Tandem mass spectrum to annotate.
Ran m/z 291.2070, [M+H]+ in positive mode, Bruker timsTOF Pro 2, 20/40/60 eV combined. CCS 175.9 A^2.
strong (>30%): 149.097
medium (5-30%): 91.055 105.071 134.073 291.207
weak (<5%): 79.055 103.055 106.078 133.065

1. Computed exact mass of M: 290.1994
2. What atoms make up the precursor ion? C17H27N2O2+
3. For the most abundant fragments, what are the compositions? 149.097 C10H13O+; 134.073 C9H10O+; 133.065 C9H9O+; 106.078 C8H10+; 105.071 C8H9+; 91.055 C7H7+
4. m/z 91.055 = C7H7+
5. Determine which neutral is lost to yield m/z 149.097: C7H14N2O
6. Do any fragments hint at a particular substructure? 91.055 = benzyl/tropylium
7. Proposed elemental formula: C17H26N2O2
8. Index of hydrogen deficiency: 6
9. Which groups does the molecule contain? amide, methoxy, primary amine, benzene ring
10. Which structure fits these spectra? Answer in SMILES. COc1c(C)cc(CN(C)C(=O)C2CCC(N)C2)cc1C
